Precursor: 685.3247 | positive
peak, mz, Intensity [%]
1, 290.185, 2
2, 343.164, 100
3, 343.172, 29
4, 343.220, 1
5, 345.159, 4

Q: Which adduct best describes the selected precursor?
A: [2M+H]+
Q: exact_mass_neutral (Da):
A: 342.1580
Q: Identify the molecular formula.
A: C19H22N2O4
Q: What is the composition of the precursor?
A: C38H45N4O8+
Q: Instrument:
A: Bruker timsTOF Pro 2
Q: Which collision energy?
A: 20 eV
Q: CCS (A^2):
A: 260.6
